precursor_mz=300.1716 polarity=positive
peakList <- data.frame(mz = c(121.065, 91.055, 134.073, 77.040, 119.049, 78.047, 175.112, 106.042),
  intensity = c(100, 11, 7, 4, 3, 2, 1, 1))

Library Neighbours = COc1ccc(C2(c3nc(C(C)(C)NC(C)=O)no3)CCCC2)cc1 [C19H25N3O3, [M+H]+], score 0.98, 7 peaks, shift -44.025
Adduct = [M+H]+
Neutral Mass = 299.1634
Candidate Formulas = C17H21N3O2 (+3.2 ppm), C13H27ClFNO3 (-6.8 ppm), C12H19F2N7 (-8.9 ppm), C10H26FN5S2 (+9.9 ppm); 22 CHNOPSFCl formulas within 10 ppm
Formula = C17H21N3O2
Diagnostic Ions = 77.040 = phenyl
Smiles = COc1ccc(C2(C(=O)NCc3cc[nH]n3)CCCC2)cc1
Instrument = Bruker timsTOF Pro 2
Collision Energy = 60 eV
Ccs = 172.6
